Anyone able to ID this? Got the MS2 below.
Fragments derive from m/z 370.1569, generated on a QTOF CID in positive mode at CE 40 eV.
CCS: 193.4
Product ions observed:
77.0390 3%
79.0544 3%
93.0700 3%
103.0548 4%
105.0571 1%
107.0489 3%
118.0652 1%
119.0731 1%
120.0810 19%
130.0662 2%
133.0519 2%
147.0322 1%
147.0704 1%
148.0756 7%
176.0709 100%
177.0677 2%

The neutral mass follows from [M+H-CH3OH]+ as 370.1569 + 31.0189 = 401.1758 Da.
104 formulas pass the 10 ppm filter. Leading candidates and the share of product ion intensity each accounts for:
C18H25F2N3O5 -1.0 ppm, 100%
C21H24FN3O4 +1.9 ppm, 100%
C17H23N9OS +3.0 ppm, 100%
Same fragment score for C21H24FN3O4 and C18H25F2N3O5; reported formula C21H24FN3O4 (error +1.9 ppm, RDBE 11).
Peak-by-peak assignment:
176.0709 C10H10NO2+, loss of C10H11FN2O
148.0756 C9H10NO+, loss of C11H11FN2O2
120.0810 C8H10N+, loss of C12H11FN2O3
103.0548 C8H7+, loss of C12H14FN3O3
We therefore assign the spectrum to COC(=O)c1c(C)[nH]c(C(=O)Nc2ccc(F)c(N3CCCC3=O)c2)c1CCC, a compound of formula C21H24FN3O4.
